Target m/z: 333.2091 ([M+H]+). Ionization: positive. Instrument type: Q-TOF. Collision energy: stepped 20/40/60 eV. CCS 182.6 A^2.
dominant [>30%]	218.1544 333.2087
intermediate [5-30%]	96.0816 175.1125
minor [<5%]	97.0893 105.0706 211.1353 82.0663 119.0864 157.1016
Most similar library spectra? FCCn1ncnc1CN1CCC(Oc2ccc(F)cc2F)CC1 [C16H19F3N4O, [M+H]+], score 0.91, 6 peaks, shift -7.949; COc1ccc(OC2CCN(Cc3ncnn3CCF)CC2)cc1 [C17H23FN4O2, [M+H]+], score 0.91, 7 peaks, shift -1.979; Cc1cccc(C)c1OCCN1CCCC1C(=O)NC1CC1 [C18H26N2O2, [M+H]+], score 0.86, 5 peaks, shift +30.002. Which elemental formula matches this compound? C18H25FN4O. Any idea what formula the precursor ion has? C18H26FN4O+. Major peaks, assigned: 218.1544 C14H20NO+; 211.1353 C10H16FN4+; 175.1125 C12H15O+; 97.0893 C6H11N+; 96.0816 C6H10N+. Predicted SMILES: Cc1cccc(C)c1OC1CCN(Cc2ncnn2CCF)CC1. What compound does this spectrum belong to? 4-(2,6-dimethylphenoxy)-1-{[1-(2-fluoroethyl)-1H-1,2,4-triazol-5-yl]methyl}piperidine.
